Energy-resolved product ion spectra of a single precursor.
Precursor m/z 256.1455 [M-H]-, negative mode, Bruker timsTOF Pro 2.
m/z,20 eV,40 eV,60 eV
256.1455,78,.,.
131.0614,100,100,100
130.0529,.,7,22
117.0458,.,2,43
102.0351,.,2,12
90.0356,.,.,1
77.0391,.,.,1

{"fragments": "131.0614 C8H7N2-; 130.0529 C8H6N2-; 117.0458 C7H5N2-; 102.0351 C7H4N-", "formula": "C15H19N3O", "smiles": "O=C(Cc1n[nH]c2ccccc12)NC1CCCCC1", "name": "N-cyclohexyl-2-(1H-indazol-3-yl)acetamide"}
